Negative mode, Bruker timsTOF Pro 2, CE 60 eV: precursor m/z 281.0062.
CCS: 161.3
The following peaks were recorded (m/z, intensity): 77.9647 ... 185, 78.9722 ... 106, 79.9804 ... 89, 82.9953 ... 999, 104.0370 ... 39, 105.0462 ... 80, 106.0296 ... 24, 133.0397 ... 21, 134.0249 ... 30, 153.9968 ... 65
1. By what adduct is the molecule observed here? [M-H]-
2. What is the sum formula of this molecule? C11H10N2O3S2
3. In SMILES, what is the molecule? NS(=O)(=O)c1ccc(NC(=O)c2cccs2)cc1
